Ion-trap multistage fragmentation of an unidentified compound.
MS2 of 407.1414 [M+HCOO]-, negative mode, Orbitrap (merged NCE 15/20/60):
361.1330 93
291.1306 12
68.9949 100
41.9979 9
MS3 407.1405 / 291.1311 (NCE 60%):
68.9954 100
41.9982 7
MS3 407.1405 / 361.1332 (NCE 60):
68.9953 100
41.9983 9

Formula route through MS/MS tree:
C15H21F6N2O4-, minus C4H4O4 gives C11H17F6N2-
C15H21F6N2O4-, minus CH2O2 gives C14H19F6N2O2-
Formula	C14H20F6N2O2
Smiles	CC1(C)CC(NC(=O)C(F)(F)F)CC(C)(CNC(=O)C(F)(F)F)C1
